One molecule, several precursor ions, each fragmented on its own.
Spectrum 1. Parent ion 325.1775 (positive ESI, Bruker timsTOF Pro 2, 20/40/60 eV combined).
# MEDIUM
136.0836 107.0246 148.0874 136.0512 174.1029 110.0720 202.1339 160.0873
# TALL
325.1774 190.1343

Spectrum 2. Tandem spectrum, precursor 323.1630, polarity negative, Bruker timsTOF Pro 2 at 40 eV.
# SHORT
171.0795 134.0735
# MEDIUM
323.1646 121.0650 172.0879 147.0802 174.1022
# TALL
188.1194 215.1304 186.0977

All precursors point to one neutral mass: 324.1702 from 325.1775 as [M+H]+; 324.1703 from 323.1630 as [M-H]-.
Formula	C17H20N6O
Fragments	from the [M-H]- precursor, 215.1304 C12H15N4-, 188.1194 C11H14N3-, 174.1022 C10H12N3-, 172.0879 C10H10N3-, 121.0650 C8H9O-
Smiles	O=C(c1cccnn1)N1CC(c2nc(C3CC3)n[nH]2)C(C2CC2)C1
